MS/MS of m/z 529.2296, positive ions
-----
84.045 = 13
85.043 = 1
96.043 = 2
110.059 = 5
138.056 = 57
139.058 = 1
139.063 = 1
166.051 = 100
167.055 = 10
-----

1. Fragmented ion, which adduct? [2M+H]+
2. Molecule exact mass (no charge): 264.1110
3. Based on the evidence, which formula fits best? C13H16N2O4
4. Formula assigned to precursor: C26H33N4O8+
5. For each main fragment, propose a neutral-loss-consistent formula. 166.051 C8H8NO3+, 138.056 C7H8NO2+, 110.059 C6H8NO+, 84.045 C4H6NO+
6. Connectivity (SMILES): Cc1cc(O)cc(=O)n1CC(=O)NC1C2COCC21
7. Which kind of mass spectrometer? Bruker timsTOF Pro 2
8. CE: 60 eV
9. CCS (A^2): 224.6
